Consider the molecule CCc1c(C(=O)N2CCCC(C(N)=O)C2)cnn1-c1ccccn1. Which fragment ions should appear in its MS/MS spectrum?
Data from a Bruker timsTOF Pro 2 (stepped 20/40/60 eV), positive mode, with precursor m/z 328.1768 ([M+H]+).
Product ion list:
78.035/10 C5H4N+
131.061/3
145.077/11
155.061/5 C10H7N2+
157.065/3
172.087/8 C10H10N3+
173.072/2 C10H9N2O+
200.083/100 C11H10N3O+
311.151/2 C17H19N4O2+
328.178/6 C17H22N5O2+
Ion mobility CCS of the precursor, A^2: 178.7
